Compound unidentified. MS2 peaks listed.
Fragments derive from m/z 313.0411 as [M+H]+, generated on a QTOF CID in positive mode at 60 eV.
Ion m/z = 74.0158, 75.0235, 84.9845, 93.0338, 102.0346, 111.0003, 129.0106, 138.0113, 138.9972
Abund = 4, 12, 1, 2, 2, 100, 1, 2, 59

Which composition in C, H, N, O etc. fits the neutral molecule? C13H13ClN2O3S
Report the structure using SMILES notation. CS(=O)(=O)C1(c2noc(-c3ccccc3Cl)n2)CCC1
